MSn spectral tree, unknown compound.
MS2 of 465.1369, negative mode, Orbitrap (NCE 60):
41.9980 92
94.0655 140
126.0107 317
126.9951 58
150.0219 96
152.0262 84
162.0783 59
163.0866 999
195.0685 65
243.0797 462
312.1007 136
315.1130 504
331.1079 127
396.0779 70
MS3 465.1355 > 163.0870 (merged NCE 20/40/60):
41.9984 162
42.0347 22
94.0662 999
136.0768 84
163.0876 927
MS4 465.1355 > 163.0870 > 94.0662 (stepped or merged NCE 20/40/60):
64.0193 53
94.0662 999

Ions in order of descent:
C21H26ClN4O4S- -(C12H15ClN2O3S)-> C9H11N2O- -(C3H3NO)-> C6H8N-
Ionized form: [M-H]-
Provide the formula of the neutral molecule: C21H27ClN4O4S
Structure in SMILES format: Cc1[nH]c(C(=O)N2CCN(c3cccc(Cl)c3)CC2)c(C)c1S(=O)(=O)N1CCOCC1
Name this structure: 4-({5-[4-(3-CHLOROPHENYL)PIPERAZINE-1-CARBONYL]-2,4-DIMETHYL-1H-PYRROL-3-YL}SULFONYL)MORPHOLINE
